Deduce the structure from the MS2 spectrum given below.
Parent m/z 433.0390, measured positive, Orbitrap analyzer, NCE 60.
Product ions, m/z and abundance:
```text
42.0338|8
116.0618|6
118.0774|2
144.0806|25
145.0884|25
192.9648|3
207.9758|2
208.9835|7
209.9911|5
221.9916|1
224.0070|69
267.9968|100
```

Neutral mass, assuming [M+H]+: 433.0390 - 1.0073 = 432.0317 Da.
The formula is C19H17BrN2O5 (-0.8 ppm, RDBE 12).
Consistent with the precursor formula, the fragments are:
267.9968 C11H11BrNO2+, loss of C8H7NO3
224.0070 C10H11BrN+, loss of C9H7NO5
209.9911 C9H9BrN+, loss of C10H9NO5
208.9835 C9H8BrN+, loss of C10H10NO5
145.0884 C10H11N+, loss of C9H7BrNO5
144.0806 C10H10N+, loss of C9H8BrNO5
42.0338 C2H4N+, loss of C17H14BrNO5
Explained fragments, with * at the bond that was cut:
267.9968 *C1c2cc(Br)ccc2CCN1C(=O)OC
209.9911 *C1c2cc(Br)ccc2CCN1*
208.9835 *C1c2cc(Br)ccc2CCN1*
Answer: C19H17BrN2O5, COC(=O)N1CCc2ccc(Br)cc2C1C(=O)Nc1ccc2c(c1)OCO2
